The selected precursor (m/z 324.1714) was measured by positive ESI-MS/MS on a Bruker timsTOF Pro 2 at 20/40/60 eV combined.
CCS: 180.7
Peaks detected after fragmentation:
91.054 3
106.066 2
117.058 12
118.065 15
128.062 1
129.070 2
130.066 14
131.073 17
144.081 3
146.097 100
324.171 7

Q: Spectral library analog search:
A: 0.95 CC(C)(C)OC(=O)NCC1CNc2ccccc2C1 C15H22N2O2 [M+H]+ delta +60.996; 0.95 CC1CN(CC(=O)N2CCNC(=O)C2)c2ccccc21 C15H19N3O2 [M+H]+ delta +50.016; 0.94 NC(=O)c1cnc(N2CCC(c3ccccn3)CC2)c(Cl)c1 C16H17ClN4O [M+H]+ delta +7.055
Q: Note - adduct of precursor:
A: [M+H]+
Q: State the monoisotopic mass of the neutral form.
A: 323.1634
Q: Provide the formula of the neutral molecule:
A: C19H21N3O2
Q: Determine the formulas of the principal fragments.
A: 146.097 C10H12N+, 131.073 C9H9N+, 130.066 C9H8N+, 118.065 C8H8N+, 117.058 C8H7N+
Q: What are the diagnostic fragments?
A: 91.054 = benzyl/tropylium
Q: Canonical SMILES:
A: CNC(=O)c1cccc(NC(=O)CN2c3ccccc3CC2C)c1
